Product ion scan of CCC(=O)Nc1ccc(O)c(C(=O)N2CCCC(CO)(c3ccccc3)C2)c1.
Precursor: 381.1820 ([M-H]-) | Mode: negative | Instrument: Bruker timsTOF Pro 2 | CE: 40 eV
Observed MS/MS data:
low abundance (<5%): 108.0440 146.0606. less abundant (5-30%): 107.0366 163.0520 233.0935. abundant (>30%): 164.0712 207.0782 351.1703.
Ion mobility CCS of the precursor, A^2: 199.3
